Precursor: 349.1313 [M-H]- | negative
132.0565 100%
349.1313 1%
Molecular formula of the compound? C19H18N4O3
Peak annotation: 132.0565 C7H6N3-
m/z 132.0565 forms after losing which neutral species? C12H11NO3
Report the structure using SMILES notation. c12ccccc1n1c(n2)NC(C(=O)Nc2ccccc2OCC)CC1=O
Instrument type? Orbitrap ID-X, MSn scans merged into one pseudo-MS2
CE: stepped or merged NCE 15/20/40/60
